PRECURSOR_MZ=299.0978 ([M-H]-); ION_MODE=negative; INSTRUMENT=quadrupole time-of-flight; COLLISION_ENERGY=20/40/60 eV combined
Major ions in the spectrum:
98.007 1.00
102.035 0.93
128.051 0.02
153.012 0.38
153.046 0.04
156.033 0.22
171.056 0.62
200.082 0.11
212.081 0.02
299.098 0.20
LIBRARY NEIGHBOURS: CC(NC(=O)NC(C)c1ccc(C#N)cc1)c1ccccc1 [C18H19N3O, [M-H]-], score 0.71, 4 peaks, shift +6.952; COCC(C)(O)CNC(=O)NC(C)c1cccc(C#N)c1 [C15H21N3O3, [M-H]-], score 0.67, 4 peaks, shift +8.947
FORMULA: C15H16N4OS
GROUPS: nitrile; urea; benzene ring; thiazole
NAME: 1-[1-(4-cyanophenyl)ethyl]-3-[(4-methyl-1,3-thiazol-2-yl)methyl]urea
SMILES: Cc1csc(CNC(=O)NC(C)c2ccc(C#N)cc2)n1
